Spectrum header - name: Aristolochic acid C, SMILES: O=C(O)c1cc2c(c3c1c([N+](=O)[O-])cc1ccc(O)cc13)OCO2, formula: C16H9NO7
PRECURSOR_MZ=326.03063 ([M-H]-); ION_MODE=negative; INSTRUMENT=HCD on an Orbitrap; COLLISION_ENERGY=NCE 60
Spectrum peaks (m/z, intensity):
S, >30% at m/z 206.03630.
M, 5-30% at m/z 178.04153 180.05724 207.04419 208.05199 235.03922 236.04686.
W, <5% at m/z 219.04430 239.03410 252.04182.
